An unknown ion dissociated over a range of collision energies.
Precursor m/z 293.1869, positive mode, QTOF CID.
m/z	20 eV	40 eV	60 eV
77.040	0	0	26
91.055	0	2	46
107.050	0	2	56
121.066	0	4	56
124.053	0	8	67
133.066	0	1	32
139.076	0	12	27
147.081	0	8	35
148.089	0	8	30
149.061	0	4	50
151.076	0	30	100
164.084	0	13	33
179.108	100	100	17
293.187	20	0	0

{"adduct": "[M+H]+", "formula": "C16H24N2O3", "smiles": "COc1ccc(C(C)(C)C(=O)N2CCC(N)C2)cc1OC"}
